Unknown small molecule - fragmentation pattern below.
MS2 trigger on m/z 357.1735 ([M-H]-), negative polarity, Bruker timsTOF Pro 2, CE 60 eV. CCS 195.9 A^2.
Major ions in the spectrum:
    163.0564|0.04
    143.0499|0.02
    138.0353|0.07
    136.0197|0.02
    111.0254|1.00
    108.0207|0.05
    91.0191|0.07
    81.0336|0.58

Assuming [M-H]-, subtracting the adduct gives 357.1735 + 1.0073 = 358.1808 Da for the neutral.
57 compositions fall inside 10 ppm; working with C19H23FN4O2 (+0.8 ppm; RDBE 10).
Fragments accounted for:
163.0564 C10H8FO-, loss of C9H14N4O
111.0254 C6H4FO-, loss of C13H18N4O
108.0207 C4H2N3O-, loss of C15H20FNO
91.0191 C6H3O-, loss of C13H19FN4O
81.0336 C5H5O-, loss of C14H17FN4O
The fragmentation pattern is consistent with CC(C1CC1)n1cc(NC(=O)NC2CCCOc3cc(F)ccc32)cn1, formula C19H23FN4O2.
The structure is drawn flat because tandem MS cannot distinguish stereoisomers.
